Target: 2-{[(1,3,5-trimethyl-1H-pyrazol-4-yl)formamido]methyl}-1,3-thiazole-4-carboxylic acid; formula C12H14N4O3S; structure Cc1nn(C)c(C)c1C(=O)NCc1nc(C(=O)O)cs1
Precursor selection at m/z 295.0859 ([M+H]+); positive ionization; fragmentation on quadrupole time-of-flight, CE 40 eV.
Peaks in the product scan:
79.055 21
95.061 29
111.092 40
137.072 999
152.082 53
153.090 50
166.100 27
178.098 33
Ion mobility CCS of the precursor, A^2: 166.4
